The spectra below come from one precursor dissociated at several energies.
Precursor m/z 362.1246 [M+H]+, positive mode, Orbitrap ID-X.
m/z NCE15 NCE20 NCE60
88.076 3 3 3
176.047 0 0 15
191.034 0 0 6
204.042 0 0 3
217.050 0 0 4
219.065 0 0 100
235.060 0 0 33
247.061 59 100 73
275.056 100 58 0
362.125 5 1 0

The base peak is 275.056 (C14H11O6+) when the collision energy is low and 219.065 (C12H11O4+) when it is high.
1. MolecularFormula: C18H19NO7
2. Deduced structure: COc1cc2c(C)c(CC(=O)N3CCOCC3)c(=O)oc2c(C=O)c1O
